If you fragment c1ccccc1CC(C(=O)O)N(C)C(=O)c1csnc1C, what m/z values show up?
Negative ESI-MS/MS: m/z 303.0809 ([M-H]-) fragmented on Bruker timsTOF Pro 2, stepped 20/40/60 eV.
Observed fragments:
major (30-100%)	155.0289 [C6H7N2OS-] / 98.0074 [C4H4NS-] / 303.0816 [C15H15N2O3S-]
moderate (5-30%)	186.0929 / 147.0453 [C9H7O2-] / 259.0915 [C14H15N2OS-] / 218.0641 / 168.0361 [C7H8N2OS-] / 121.0409 / 160.0766 [C10H10NO-]
minor (0-5%)	114.0024 [C4H4NOS-] / 91.0556 [C7H7-]
Ion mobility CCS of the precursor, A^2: 167.4
